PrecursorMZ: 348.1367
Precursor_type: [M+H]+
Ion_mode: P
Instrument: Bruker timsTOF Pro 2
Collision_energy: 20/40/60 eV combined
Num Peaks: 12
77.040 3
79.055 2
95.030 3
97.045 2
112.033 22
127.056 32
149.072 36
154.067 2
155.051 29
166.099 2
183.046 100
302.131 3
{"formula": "C17H18FN3O4", "smiles": "c12c(C(=O)NC(C(=O)O)c3ccc(OC)c(F)c3)n[nH]c1CCCC2", "name": "2-(3-fluoro-4-methoxyphenyl)-2-[(4,5,6,7-tetrahydro-1H-indazol-3-yl)formamido]acetic acid"}
